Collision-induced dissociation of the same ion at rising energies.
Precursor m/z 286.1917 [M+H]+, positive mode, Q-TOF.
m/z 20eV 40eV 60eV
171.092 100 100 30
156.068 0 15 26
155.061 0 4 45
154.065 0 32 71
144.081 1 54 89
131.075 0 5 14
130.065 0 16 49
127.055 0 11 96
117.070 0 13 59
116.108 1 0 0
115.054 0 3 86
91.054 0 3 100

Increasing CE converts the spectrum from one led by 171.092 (C11H11N2+) to one led by 91.054 (C7H7+).
formula	C17H23N3O
smiles	Cc1ccc(-c2n[nH]cc2CNC2CCC(O)CC2)cc1
name	4-({[3-(4-methylphenyl)-1H-pyrazol-4-yl]methyl}amino)cyclohexan-1-ol
